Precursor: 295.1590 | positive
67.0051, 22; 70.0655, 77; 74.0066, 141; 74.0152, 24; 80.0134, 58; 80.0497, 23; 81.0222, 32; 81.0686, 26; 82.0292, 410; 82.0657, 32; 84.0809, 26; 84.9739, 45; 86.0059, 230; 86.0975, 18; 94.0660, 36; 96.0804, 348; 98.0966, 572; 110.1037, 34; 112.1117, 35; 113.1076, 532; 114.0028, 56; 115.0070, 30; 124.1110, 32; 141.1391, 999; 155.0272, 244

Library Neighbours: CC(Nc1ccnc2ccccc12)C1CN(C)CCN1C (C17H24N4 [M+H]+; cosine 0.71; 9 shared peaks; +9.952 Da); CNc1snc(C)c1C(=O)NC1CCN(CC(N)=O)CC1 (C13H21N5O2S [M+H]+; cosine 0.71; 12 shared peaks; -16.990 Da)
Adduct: [M+H]+
Formula: C14H22N4OS
Fragments: 141.1391 C8H17N2+; 113.1076 C6H13N2+; 98.0966 C6H12N+; 96.0804 C6H10N+; 82.0292 C4H4NO+
Rdbe: 6
Groups: amide; tertiary amine; pyrrolidine
Smiles: CNc1snc(C)c1C(=O)N1CCC2CCC(C1)N2C
Instrument: Bruker timsTOF Pro 2
Collision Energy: 60 eV
Ccs: 166.8
